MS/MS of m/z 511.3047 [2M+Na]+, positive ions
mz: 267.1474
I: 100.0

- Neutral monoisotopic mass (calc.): 244.1576
- Empirical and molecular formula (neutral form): C15H20N2O
- Major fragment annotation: 267.1474 C15H20N2NaO+
- Instrument: Bruker timsTOF Pro 2
- Energy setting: stepped 20/40 eV
- CCS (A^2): 221.1
